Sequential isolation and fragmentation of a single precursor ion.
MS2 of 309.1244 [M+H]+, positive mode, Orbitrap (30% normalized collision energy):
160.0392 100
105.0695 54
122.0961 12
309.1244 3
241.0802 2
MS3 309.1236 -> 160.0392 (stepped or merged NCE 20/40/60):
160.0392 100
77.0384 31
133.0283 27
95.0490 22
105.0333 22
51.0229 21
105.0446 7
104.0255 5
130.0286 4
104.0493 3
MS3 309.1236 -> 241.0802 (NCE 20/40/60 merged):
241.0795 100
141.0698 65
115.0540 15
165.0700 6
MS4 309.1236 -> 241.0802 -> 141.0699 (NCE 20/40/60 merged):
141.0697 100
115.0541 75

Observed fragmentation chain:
C18H17N2O3+ -(C9H11NO)-> C9H6NO2+
FORMULA: C18H16N2O3
SMILES: O=C(CN1C(=O)c2ccccc2C1=O)NCCc1ccccc1
